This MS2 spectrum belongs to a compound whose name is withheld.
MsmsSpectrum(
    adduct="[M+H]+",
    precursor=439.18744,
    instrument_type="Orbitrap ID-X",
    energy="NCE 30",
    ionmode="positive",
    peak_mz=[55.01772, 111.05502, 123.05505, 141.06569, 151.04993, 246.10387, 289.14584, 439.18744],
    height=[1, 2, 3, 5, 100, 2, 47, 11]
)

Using [M+H]+, the arithmetic 439.18744 - 1.0073 gives 438.1802 Da for M.
101 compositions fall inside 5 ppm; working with C22H23FN6O3 (-3.2 ppm; RDBE 14).
What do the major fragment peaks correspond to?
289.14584 C15H18FN4O+, loss of C7H6N2O2
151.04993 C7H7N2O2+, loss of C15H17FN4O
Fragmentation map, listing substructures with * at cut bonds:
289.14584 *N1CCN(c2ncnc(-c3ccc(OC)cc3)c2F)CC1
151.04993 *C(=O)Cn1cnc(C)cc1=O
We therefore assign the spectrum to COc1ccc(-c2ncnc(N3CCN(C(=O)Cn4cnc(C)cc4=O)CC3)c2F)cc1, a compound of formula C22H23FN6O3.
